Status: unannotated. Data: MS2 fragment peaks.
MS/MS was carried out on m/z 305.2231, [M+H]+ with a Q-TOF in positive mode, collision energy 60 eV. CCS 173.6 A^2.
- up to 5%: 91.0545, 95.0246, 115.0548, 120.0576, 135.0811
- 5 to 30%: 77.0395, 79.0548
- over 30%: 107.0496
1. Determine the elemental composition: C18H28N2O2
2. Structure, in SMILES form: N(C(=O)N(C)C1CCCCCC1)C(C)Cc1ccc(O)cc1
